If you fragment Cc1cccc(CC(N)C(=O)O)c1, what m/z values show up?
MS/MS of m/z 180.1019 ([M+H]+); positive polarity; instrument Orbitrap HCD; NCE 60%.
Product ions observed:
77.038 60 C6H5+
91.054 972 C7H7+
93.070 179 C7H9+
95.049 135
105.070 340 C8H9+
107.085 80 C8H11+
115.054 999 C9H7+
116.062 58 C9H8+
117.070 583 C9H9+
118.065 393 C8H8N+
119.073 845 C8H9N+
134.096 200 C9H12N+
